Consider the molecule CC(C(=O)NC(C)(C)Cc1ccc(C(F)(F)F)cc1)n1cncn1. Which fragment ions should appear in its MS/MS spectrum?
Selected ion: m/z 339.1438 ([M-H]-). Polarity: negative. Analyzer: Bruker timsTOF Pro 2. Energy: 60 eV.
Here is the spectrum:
159.0428;999 [C8H6F3-]
89.0398;997 [C7H5-]
68.0243;446 [C2H2N3-]
190.0176;292
119.0305;279 [C8H4F-]
257.0232;223
242.0219;83
139.0396;75
214.0146;71
141.0212;61
117.0334;39
CCS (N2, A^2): 175.0
